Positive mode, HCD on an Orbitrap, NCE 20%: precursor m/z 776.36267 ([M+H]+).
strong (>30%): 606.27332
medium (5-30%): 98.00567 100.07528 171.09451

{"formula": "C40H53N7O5S2", "precursor_ion": "C40H54N7O5S2+", "fragments": "606.27332 C32H40N5O5S+, 171.09451 C8H15N2S+, 100.07528 C5H10NO+", "class": "Amino acids, peptides, and analogues", "smiles": "c1ccccc1CC(CCC(Cc1ccccc1)NC(=O)C(CCN1CCOCC1)NC(=O)N(C)Cc1csc(C(C)C)n1)NC(=O)OCc1cncs1", "name": "Cobicistat"}
